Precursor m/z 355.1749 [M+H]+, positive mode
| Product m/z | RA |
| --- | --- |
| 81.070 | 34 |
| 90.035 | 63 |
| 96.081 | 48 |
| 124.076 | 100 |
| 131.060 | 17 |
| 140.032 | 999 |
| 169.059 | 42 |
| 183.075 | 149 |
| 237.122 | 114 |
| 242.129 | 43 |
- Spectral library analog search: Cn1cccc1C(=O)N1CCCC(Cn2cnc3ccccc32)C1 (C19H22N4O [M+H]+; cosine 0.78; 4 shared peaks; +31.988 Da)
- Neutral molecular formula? C17H21F3N4O
- Determine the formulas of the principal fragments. 237.122 C10H16F3N2O+; 183.075 C6H10F3N2O+; 140.032 C4H5F3NO+; 124.076 C7H10NO+; 96.081 C6H10N+
- Structure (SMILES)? CN(CC(F)(F)F)C(=O)N1CCCC(Cn2cnc3ccccc32)C1
- Structure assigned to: 3-[(1H-1,3-benzodiazol-1-yl)methyl]-N-methyl-N-(2,2,2-trifluoroethyl)piperidine-1-carboxamide
- Which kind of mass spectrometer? Bruker timsTOF Pro 2
- Which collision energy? 40 eV
- CCS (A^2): 178.8
